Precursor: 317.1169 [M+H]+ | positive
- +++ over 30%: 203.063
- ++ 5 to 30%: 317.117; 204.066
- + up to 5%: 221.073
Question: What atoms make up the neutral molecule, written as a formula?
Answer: C14H13FN6O2
Question: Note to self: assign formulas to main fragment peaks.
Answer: 203.063 C11H8FN2O+
Question: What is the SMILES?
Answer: COc1nc(NC(=O)c2cc(C)n(-c3ccc(F)cc3)n2)n[nH]1
Question: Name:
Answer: 1-(4-fluorophenyl)-N-(5-methoxy-1H-1,2,4-triazol-3-yl)-5-methyl-1H-pyrazole-3-carboxamide
Question: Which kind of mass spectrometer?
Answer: Bruker timsTOF Pro 2
Question: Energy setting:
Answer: 20 eV
